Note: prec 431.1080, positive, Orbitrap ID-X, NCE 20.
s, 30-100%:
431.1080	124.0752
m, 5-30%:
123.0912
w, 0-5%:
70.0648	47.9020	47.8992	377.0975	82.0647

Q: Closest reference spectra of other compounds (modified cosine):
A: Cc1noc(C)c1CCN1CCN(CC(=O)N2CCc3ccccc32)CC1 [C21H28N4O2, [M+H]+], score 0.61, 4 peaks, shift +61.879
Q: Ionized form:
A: [M+H]+
Q: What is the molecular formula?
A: C21H17ClF2N4O2
Q: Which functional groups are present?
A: amide; phenol; benzene ring; piperazine; pyrimidine; aryl fluoride; aryl chloride
Q: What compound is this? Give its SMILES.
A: Fc1c(-c2c(O)cccc2F)c(Cl)cc2c(N3CCN(C(=O)C=C)CC3)ncnc12
